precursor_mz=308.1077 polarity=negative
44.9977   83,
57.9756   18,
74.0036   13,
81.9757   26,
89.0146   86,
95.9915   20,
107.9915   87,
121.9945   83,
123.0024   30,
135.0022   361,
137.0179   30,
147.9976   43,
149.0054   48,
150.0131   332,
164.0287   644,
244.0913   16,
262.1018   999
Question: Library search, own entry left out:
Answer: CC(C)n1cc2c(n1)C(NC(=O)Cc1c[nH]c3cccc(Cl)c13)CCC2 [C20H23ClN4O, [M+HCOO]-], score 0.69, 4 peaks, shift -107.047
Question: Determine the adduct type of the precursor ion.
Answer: [M+HCOO]-
Question: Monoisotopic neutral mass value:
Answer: 263.1092
Question: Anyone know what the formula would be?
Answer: C13H17N3OS
Question: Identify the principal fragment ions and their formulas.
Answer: 262.1018 C13H16N3OS-; 164.0287 C7H6N3S-; 150.0131 C6H4N3S-; 149.0054 C6H3N3S-; 147.9976 C6H2N3S-; 135.0022 C6H3N2S-
Question: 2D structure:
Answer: OC1(CNc2ncnc3sccc23)CCCCC1
Question: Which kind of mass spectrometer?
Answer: Orbitrap ID-X, MSn scans merged into one pseudo-MS2
Question: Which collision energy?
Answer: merged NCE 15/20/40/60
